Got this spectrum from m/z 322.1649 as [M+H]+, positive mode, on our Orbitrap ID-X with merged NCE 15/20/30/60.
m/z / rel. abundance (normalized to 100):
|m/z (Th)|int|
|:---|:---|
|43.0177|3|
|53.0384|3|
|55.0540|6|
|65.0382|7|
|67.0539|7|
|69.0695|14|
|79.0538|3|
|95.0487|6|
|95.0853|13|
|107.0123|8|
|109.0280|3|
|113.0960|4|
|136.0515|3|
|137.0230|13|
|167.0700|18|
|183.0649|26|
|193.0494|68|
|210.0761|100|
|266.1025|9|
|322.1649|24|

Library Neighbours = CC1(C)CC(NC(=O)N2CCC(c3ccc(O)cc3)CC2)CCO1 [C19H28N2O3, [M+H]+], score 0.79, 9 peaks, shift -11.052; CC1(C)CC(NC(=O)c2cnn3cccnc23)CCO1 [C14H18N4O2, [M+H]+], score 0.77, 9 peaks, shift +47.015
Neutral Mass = 321.1576
Candidate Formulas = C17H23NO5 (0.0 ppm), C12H24ClN5O3 (+2.7 ppm), C18H19N5O (-4.2 ppm); 13 CHNOPSFCl formulas within 5 ppm
Formula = C17H23NO5
Smiles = COc1cc(C(=O)NC2CCOC(C)(C)C2)cc2c1OCCO2
